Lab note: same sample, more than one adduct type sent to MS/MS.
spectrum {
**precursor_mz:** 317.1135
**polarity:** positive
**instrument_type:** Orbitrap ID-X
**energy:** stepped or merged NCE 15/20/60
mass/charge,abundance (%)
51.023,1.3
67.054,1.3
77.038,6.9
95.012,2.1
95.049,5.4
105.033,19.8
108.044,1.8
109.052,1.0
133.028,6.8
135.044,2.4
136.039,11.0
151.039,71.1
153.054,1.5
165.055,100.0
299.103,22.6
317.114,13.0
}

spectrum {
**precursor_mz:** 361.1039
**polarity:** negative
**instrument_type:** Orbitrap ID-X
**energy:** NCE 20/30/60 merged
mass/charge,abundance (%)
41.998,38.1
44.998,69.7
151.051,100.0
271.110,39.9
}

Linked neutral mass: 316.1062 from 317.1135 as [M+H]+, 316.1057 from 361.1039 as [M+HCOO]-
{"formula": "C16H16N2O5", "fragments": "from the [M+H]+ precursor, 299.103 C16H15N2O4+, 165.055 C9H9O3+, 151.039 C8H7O3+, 136.039 C7H6NO2+, 105.033 C7H5O+", "smiles": "COc1ccc(C(=O)NCc2ccc(OC)c(C(=O)O)c2)cn1"}
